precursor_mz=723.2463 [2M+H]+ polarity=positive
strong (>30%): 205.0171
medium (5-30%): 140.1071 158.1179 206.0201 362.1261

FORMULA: C18H20ClN3O3
FRAGMENTS: 362.1261 C18H21ClN3O3+, 205.0171 C10H6ClN2O+, 158.1179 C8H16NO2+, 140.1071 C8H14NO+
SMILES: O=C(O)CCC1CCCN(C(=O)c2c[nH]nc2-c2cccc(Cl)c2)C1
INSTRUMENT: Bruker timsTOF Pro 2
COLLISION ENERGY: 60 eV
CCS: 244.4
